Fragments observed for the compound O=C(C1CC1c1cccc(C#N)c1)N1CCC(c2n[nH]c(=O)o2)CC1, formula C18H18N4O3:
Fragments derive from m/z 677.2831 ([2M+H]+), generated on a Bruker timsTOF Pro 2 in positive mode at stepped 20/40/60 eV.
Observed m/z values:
over 30%: 339.1448 [C18H19N4O3+],170.0927 [C7H12N3O2+],170.0605 [C11H8NO+]. up to 5%: 168.0751 [C7H10N3O2+],109.0732,73.0481.
CCS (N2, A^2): 237.2
